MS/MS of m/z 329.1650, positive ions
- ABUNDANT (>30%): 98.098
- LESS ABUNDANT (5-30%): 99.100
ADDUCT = [M+H]+
FORMULA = C14H24N4O3S
PRECURSOR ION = C14H25N4O3S+
FRAGMENTS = 98.098 C6H12N+
SMILES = O=S(=O)(Cc1ccon1)N1CCN(CC2CCNCC2)CC1
NAME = 1-[(1,2-oxazol-3-yl)methanesulfonyl]-4-[(piperidin-4-yl)methyl]piperazine
INSTRUMENT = Bruker timsTOF Pro 2
COLLISION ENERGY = 40 eV
CCS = 169.2
